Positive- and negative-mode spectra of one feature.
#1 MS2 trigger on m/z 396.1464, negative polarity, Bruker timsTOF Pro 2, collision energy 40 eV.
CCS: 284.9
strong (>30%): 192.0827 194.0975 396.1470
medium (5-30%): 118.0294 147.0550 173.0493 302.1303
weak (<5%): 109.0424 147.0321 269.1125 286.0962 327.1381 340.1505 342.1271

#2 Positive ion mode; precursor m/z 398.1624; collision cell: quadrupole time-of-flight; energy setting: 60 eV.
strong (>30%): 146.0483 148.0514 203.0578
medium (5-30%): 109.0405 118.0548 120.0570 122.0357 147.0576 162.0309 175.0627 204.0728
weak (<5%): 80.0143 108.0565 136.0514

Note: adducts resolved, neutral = 397.1537 from 396.1464 as [M-H]-, 397.1551 from 398.1624 as [M+H]+.
Molecular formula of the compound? C23H19N5O2
List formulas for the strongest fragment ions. from the [M-H]- precursor, 302.1303 C19H16N3O-, 286.0962 C18H12N3O-, 194.0975 C14H12N-, 192.0827 C14H10N-, 118.0294 C7H4NO-
Annotated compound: 6-[5-methyl-4-(3-phenyl-2,3-dihydro-1H-indole-1-carbonyl)-1H-pyrazol-1-yl]-2,3-dihydropyridazin-3-one
Which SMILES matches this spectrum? c1cccc2c1N(C(=O)c1cnn(-c3ccc(=O)[nH]n3)c1C)CC2c1ccccc1
